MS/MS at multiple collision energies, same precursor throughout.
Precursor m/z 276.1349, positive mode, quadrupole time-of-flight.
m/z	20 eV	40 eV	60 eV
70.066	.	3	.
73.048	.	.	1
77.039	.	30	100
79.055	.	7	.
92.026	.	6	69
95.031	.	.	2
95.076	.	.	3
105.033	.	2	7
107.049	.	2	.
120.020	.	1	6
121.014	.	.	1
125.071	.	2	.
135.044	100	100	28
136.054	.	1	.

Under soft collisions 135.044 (C8H7O2+) leads; under hard collisions 77.039 (C6H5+) leads.
Ion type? [M+H]+
What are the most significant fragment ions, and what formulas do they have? 135.044 C8H7O2+, 77.039 C6H5+
Formula: C14H17N3O3
Resolved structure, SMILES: COc1ccccc1C(=O)NC(C)(C)c1nc(C)no1
